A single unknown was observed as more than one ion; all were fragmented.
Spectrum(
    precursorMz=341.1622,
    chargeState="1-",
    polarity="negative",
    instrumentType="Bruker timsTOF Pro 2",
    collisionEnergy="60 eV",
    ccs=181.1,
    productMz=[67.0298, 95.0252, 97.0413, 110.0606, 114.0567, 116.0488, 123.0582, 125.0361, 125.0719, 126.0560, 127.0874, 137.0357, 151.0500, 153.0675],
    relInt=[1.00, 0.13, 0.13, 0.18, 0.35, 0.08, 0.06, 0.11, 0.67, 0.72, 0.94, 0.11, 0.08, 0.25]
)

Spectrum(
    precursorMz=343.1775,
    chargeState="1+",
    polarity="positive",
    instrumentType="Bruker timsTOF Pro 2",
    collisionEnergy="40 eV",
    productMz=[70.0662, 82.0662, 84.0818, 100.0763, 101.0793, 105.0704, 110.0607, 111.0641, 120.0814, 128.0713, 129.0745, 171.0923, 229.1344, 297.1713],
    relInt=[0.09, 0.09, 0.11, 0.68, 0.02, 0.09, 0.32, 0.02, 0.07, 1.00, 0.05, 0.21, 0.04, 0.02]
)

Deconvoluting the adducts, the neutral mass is 342.1695 from 341.1622 as [M-H]-; 342.1702 from 343.1775 as [M+H]+.
FORMULA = C18H22N4O3
FRAGMENTS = from the [M-H]- precursor, 127.0874 C6H11N2O-, 126.0560 C6H8NO2-, 125.0719 C6H9N2O-, 114.0567 C5H8NO2-, 67.0298 C3H3N2-
SMILES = c1ccnn1Cc1ccccc1CNC(=O)CN1CCCC1C(=O)O
NAME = 1-{[({2-[(1H-pyrazol-1-yl)methyl]phenyl}methyl)carbamoyl]methyl}pyrrolidine-2-carboxylic acid
